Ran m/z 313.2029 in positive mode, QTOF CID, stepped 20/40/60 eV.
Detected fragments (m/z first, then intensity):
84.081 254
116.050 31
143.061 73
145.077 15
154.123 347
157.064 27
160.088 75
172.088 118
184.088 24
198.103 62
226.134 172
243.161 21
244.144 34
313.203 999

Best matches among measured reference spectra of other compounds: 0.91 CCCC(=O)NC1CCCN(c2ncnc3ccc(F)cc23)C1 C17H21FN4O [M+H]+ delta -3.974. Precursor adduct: [M+H]+. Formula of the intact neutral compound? C18H24N4O. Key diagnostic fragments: 84.081 = tetrahydropyridinium (piperidine type). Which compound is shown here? 2-methyl-N-[1-(8-methylquinazolin-4-yl)piperidin-3-yl]propanamide. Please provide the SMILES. Cc1cccc2c(N3CCCC(NC(=O)C(C)C)C3)ncnc12.
